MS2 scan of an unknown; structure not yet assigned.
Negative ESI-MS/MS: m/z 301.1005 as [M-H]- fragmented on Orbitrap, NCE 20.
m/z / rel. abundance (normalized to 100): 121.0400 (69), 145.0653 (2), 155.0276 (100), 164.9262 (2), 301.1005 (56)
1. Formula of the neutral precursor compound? C16H18N2O2S
2. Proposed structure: C(=O)(Cc1ccc(C)cc1C)Nc1sccc1C(=O)NC
